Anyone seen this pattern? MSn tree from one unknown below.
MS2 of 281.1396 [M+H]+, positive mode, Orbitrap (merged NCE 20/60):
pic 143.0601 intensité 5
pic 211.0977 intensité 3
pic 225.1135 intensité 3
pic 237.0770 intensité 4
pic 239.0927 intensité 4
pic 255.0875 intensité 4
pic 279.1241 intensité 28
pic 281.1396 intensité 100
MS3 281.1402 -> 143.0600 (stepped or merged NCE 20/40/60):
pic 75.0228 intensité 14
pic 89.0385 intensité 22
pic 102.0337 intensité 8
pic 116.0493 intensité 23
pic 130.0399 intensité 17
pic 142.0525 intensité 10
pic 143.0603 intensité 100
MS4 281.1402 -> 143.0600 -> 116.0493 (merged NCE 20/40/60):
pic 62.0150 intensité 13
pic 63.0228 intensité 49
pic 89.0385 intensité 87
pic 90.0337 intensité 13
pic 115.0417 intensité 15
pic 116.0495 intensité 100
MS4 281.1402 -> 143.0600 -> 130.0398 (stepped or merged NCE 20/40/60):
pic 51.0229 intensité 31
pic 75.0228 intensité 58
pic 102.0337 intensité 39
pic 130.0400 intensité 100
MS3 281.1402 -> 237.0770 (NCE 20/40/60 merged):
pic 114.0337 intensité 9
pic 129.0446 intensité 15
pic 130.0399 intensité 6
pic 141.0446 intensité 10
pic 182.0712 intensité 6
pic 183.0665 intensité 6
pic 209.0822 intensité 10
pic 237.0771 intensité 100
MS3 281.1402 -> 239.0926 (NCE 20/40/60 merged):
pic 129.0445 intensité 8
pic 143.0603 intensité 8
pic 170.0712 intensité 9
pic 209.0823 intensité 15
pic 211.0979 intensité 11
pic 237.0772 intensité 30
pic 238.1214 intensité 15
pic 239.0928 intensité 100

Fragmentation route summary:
C16H17N4O+ -(C3H8)-> C13H9N4O+
C16H17N4O+ -(C3H6)-> C13H11N4O+
formula: C16H16N4O
name: 2-methyl-5-pyrrolidin-1-ylpyrazolo[1,5-a]quinazoline-3-carbaldehyde
smiles: Cc1nn2c(nc(N3CCCC3)c3ccccc32)c1C=O
